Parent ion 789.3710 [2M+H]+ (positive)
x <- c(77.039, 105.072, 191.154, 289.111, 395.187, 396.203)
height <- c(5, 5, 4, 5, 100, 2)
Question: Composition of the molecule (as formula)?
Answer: C22H23FN4O2
Question: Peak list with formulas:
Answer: 395.187 C22H24FN4O2+; 191.154 C12H19N2+; 77.039 C6H5+
Question: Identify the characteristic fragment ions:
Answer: 77.039 = phenyl
Question: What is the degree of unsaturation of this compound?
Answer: 13
Question: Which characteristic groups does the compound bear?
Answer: amide; tertiary amine; benzene ring; piperazine; pyrazole; aryl fluoride
Question: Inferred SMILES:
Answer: Cc1ccccc1CN1CCN(C(=O)c2nn(-c3ccc(F)cc3)cc2O)CC1
Question: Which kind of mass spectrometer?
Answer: Bruker timsTOF Pro 2
Question: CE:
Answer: 20/40/60 eV combined
Question: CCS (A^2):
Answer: 281.6
